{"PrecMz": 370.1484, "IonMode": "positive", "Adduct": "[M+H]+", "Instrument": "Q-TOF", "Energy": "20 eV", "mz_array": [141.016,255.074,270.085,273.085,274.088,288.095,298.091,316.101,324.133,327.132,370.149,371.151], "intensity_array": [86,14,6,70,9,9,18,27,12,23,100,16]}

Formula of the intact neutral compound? C19H17F2N5O. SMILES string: Cc1cccc(-c2nnnn2C2CC2C)c1NC(=O)c1cc(F)ccc1F.
